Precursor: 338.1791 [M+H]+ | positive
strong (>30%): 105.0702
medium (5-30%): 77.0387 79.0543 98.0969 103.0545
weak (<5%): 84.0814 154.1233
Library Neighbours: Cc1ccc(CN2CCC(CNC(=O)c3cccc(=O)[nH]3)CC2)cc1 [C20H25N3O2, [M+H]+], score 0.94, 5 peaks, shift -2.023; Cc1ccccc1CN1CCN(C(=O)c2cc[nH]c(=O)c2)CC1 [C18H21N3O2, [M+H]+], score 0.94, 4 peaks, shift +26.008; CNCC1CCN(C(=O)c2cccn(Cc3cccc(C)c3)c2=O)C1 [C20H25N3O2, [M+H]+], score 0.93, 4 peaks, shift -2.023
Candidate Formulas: C16H21F2N5O (+1.2 ppm), C18H27NO3S (+2.0 ppm), C17H30Cl2FN (-6.3 ppm); 31 CHNOPSFCl formulas within 10 ppm
Formula: C18H27NO3S
Diagnostic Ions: 77.0387 = phenyl
Smiles: Cc1ccccc1CS(=O)(=O)C(C)C(=O)N1CC(C)CC(C)C1
Instrument: Bruker timsTOF Pro 2
Collision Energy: 60 eV
Ccs: 172.0
